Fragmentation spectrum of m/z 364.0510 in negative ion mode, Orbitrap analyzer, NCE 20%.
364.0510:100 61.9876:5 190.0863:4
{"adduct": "[M-H]-", "candidate_formulas": "C18H17Cl2NO3 (-0.7 ppm), C14H18ClFNO5P (-3.4 ppm), C16H15NO7S (+3.7 ppm); 62 CHNOPSFCl formulas within 5 ppm", "formula": "C18H17Cl2NO3", "smiles": "CC(C)C(=O)Nc1cccc(C(=O)OCc2ccc(Cl)c(Cl)c2)c1", "name": "3,4-dichlorobenzyl 3-(isobutyrylamino)benzoate"}
